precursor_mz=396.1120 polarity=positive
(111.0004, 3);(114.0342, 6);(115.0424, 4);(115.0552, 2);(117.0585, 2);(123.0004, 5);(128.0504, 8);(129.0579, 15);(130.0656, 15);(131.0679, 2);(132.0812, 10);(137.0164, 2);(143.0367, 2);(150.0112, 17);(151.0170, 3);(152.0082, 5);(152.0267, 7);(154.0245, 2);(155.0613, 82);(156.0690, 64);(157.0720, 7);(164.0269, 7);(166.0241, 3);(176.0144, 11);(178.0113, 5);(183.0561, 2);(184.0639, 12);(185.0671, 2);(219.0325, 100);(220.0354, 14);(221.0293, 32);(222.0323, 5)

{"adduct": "[M+H]+", "formula": "C21H18ClN3O3", "fragments": "219.0325 C11H8ClN2O+; 156.0690 C10H8N2+; 132.0812 C9H10N+; 130.0656 C9H8N+; 129.0579 C9H7N+; 128.0504 C9H6N+; 115.0424 C8H5N+; 114.0342 C8H4N+", "rdbe": "14", "smiles": "Cc1cc(C(=O)N2Cc3ccccc3CC2C(=O)O)nn1-c1ccccc1Cl", "instrument": "Bruker timsTOF Pro 2", "collision_energy": "60 eV", "ccs": "193.4"}
